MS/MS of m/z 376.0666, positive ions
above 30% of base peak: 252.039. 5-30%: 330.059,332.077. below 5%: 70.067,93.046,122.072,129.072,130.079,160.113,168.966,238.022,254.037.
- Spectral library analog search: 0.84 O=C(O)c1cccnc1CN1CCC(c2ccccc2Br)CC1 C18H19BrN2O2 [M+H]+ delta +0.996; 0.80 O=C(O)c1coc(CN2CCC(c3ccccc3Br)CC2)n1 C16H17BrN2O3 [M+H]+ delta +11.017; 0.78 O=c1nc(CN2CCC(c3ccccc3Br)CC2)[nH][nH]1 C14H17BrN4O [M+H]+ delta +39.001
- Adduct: [M+H]+
- Which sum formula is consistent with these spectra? C17H18BrN3O2
- Note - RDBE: 10
- Structure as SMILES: Brc1ccccc1C1CCN(Cc2cnc(C(=O)O)cn2)CC1
- Which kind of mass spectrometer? Bruker timsTOF Pro 2
- Energy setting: 40 eV
- Collision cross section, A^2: 186.7
